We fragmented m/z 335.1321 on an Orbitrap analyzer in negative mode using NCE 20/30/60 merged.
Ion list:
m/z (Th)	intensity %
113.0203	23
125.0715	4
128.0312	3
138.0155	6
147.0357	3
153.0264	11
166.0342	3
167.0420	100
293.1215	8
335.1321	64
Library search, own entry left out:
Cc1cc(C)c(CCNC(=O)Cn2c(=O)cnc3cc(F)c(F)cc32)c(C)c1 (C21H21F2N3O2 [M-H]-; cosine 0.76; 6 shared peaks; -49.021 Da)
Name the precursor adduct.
[M-H]-
Suggest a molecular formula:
C16H18F2N4O2
Fragment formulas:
293.1215 C14H15F2N4O-, 167.0420 C8H5F2N2-, 153.0264 C7H3F2N2-, 138.0155 C7H2F2N-, 125.0715 C6H9N2O-
Groups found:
amide; benzene ring; piperidine; imidazole; aryl fluoride
SMILES:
CC(=O)N1CCC(NC(=O)Cn2cnc3cc(F)c(F)cc32)CC1
